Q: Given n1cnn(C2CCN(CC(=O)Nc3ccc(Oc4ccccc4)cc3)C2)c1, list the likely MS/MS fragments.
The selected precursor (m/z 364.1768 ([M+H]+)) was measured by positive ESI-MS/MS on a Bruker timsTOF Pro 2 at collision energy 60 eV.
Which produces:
	67.043   3 C4H5N+
	80.050   5 C5H6N+
	82.066   100 C5H8N+
	104.050   6 C7H6N+
	105.058   6 C7H7N+
	130.066   5
	133.053   3 C6H5N4+
